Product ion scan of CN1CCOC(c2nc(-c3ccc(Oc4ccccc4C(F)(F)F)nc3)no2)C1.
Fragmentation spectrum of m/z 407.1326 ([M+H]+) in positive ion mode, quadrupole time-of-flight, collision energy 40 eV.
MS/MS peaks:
mz_array: [70.0664,72.0818,100.0766,245.0533,260.0643,261.0598,265.0592,387.1274]
intensity_array: [0.06,0.04,1.00,0.26,0.18,0.03,0.02,0.09]
Collision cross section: 208.9
